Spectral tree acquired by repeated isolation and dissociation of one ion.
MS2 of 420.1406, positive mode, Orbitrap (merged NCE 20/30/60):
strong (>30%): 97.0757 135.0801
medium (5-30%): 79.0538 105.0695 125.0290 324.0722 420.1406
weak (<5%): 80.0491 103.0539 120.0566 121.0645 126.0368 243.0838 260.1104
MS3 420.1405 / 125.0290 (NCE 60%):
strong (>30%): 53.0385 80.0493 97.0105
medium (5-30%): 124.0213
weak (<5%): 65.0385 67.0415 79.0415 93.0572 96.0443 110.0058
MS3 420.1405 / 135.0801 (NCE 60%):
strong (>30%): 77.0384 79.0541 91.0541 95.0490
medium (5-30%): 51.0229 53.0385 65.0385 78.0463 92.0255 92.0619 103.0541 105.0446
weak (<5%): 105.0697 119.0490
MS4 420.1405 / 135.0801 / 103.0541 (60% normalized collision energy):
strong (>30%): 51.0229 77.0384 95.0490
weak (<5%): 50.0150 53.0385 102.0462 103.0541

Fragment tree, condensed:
C20H26N3O3S2+, minus C14H19N2O3S gives C6H7NS+
C20H26N3O3S2+, minus C11H15N3O2S2 gives C9H11O+, minus CH4O gives C8H7+
1. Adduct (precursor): [M+H]+
2. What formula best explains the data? C20H25N3O3S2
3. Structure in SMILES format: COc1ccc(CCS(=O)(=O)NCC(c2ccsc2)n2nc(C)cc2C)cc1
